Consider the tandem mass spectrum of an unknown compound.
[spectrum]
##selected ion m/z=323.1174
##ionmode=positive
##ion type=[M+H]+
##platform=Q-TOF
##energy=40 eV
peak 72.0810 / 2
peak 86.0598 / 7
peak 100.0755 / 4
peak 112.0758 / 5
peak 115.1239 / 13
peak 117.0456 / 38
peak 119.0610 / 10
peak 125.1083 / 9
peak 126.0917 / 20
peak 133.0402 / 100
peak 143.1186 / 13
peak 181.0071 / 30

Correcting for [M+H]+, the parent compound comes out at 323.1174 - 1.0073 = 322.1101 Da.
Accurate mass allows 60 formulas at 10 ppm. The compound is C14H18N4O3S (+0.5 ppm, 8 rings plus double bonds).
Reading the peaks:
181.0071 C7H5N2O2S+, loss of C7H14N2O
143.1186 C7H15N2O+, loss of C7H4N2O2S
126.0917 C7H12NO+, loss of C7H7N3O2S
117.0456 C7H5N2+, loss of C7H14N2O3S
115.1239 C6H15N2+, loss of C8H4N2O3S
Confirmed: CN1CCN(S(=O)(=O)c2c[nH]c3ncccc23)C(C)(C)C1=O (C14H18N4O3S).
